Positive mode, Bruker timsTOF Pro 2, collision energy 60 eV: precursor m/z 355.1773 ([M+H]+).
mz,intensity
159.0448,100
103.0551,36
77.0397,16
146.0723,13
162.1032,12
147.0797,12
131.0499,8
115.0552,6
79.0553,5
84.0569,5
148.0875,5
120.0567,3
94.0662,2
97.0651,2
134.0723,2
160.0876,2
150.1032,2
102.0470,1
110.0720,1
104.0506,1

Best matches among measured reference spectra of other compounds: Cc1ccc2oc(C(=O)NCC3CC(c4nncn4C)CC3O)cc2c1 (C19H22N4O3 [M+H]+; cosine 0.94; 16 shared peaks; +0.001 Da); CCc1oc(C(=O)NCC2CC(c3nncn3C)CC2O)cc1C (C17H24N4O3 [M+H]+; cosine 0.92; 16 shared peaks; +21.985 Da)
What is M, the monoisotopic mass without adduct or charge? 354.1692
Q: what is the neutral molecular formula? C19H22N4O3
What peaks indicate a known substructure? 77.0397 = phenyl
What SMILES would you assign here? Cc1c(C(=O)NCC2CC(c3nncn3C)CC2O)oc2ccccc12
